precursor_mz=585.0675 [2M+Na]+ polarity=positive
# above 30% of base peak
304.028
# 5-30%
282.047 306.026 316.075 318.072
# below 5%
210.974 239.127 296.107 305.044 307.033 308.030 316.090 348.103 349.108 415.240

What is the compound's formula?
C12H12ClN3OS
What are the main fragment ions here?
304.028 C12H12ClN3NaOS+
MS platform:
Bruker timsTOF Pro 2
Collision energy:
20 eV
CCS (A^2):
224.7
